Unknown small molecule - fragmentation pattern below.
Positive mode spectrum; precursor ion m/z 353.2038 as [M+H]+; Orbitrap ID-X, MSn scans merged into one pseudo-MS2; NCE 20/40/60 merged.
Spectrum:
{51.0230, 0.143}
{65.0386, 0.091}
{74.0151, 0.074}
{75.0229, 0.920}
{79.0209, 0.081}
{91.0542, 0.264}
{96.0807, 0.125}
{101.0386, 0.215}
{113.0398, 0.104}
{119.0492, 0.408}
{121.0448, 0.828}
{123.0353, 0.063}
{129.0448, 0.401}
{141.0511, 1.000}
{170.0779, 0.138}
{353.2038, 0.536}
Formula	C19H26F2N2O2
Groups	lactam; tertiary amine; benzene ring; piperidine; morpholine; aryl fluoride
Smiles	CCN1CC2(CCN(CCc3cc(F)ccc3F)CC2)OC(C)C1=O
